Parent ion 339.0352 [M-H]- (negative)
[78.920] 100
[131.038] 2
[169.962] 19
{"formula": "C14H17BrN2O3", "precursor_ion": "C14H16BrN2O3-", "fragments": "169.962 C6H5BrN-, 78.920 Br-", "groups": "carboxylic acid; amide; tertiary amine; benzene ring; pyrrolidine; aryl bromide", "smiles": "CC1(C(=O)O)CCCN1CC(=O)Nc1ccc(Br)cc1", "instrument": "Bruker timsTOF Pro 2", "collision_energy": "60 eV", "ccs": "171.3"}
